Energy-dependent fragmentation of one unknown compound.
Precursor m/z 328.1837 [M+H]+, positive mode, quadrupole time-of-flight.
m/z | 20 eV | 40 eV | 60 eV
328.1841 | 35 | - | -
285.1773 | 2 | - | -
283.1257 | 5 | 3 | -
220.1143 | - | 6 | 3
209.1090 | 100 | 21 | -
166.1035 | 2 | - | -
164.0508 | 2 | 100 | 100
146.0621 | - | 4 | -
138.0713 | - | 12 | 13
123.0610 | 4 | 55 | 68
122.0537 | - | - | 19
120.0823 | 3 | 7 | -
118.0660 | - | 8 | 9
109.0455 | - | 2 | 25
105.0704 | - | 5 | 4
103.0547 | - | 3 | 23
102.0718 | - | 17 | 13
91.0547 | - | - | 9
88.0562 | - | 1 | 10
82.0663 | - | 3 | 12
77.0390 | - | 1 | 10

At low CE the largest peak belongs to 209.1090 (C11H14FN2O+); by high CE, 164.0508 (C9H7FNO+) is largest.
FRAGMENTS	209.1090 C11H14FN2O+; 164.0508 C9H7FNO+; 138.0713 C8H9FN+; 123.0610 C8H8F+; 103.0547 C8H7+; 102.0718 C5H9FN+; 88.0562 C4H7FN+; 82.0663 C5H8N+
FORMULA	C16H23F2N3O2
SMILES	CN(C)Cc1cc(CNC(=O)N2CC(F)CC2CO)ccc1F
